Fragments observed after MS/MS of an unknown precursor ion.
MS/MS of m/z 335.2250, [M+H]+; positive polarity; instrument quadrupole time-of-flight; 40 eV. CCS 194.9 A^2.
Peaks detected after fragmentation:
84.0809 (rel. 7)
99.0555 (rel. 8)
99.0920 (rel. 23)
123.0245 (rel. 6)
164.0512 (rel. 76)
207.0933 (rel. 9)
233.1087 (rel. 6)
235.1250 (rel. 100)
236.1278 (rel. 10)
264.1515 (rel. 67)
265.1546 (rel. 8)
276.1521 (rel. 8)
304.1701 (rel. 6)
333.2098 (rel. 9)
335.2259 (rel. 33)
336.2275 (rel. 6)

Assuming [M+H]+, what neutral mass results? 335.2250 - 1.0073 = 334.2177 Da.
We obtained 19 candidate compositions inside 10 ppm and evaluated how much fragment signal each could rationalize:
C18H27FN4O +2.5 ppm, 91%
C21H26N4 +5.9 ppm, 68%
C11H24F2N10 +7.1 ppm, 65%
Anyone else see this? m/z 99.0555 fits C4H7N2O+ from C18H27FN4O but nothing from C21H26N4.
Given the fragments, C18H27FN4O is the most plausible formula (+2.5 ppm; RDBE 7).
Fragment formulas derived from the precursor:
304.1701 C16H21FN4O+, loss of C2H7
276.1521 C15H19FN3O+, loss of C3H9N
264.1515 C14H19FN3O+, loss of C4H9N
235.1250 C13H16FN2O+, loss of C5H12N2
207.0933 C11H12FN2O+, loss of C7H16N2
164.0512 C9H7FNO+, loss of C9H21N3
99.0920 C5H11N2+, loss of C13H17FN2O
99.0555 C4H7N2O+, loss of C14H21FN2
84.0809 C5H10N+, loss of C13H18FN3O; tetrahydropyridinium (piperidine type)
Final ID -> CCN1CCN(c2ccc(C(=O)N3CCC(N)CC3)cc2F)CC1 | C18H27FN4O
